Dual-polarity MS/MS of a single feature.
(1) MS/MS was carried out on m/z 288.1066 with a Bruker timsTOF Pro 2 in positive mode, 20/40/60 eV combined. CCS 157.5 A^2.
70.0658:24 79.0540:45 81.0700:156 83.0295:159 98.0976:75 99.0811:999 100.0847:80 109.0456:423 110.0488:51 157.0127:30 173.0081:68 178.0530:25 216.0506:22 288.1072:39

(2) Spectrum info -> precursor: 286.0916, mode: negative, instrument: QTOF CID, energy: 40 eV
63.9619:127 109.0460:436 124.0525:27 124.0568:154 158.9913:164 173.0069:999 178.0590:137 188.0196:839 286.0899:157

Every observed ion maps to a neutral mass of 287.0993 from 288.1066 as [M+H]+; 287.0989 from 286.0916 as [M-H]-.
Determine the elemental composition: C13H18FNO3S. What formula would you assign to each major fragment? from the [M+H]+ precursor, 173.0081 C7H6FO2S+, 109.0456 C7H6F+, 99.0811 C6H11O+, 98.0976 C6H12N+, 81.0700 C6H9+. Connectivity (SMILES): O=S(=O)(NC(C)C1CCCO1)c1ccc(F)cc1C.
